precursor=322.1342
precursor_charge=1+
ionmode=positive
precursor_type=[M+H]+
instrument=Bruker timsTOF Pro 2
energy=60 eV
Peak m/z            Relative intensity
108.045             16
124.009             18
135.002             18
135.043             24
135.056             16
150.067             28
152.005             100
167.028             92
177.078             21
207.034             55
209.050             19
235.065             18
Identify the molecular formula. C14H19N5O2S
Peak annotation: 209.050 C8H9N4OS+; 207.034 C8H7N4OS+; 177.078 C8H9N4O+
Which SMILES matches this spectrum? COc1ccc(-n2cnnc2SC(C)C(=O)NC(C)C)cn1
